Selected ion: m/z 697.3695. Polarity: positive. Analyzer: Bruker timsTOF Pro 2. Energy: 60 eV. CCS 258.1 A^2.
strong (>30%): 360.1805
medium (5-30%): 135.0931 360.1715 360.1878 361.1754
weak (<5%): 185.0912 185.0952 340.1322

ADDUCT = [2M+Na]+
FORMULA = C19H23N5O
FRAGMENTS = 360.1805 C19H23N5NaO+; 135.0931 C8H11N2+
SMILES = NC(=O)C1c2ccccc2CCN1Cc1nnc(C2CC2)n1C1CC1
